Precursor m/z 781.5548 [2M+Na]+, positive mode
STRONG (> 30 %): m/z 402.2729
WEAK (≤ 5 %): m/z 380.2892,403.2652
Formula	C21H37N3O3
Precursor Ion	C42H74N6NaO6+
Instrument	Bruker timsTOF Pro 2
Collision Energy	60 eV
Ccs	288.0
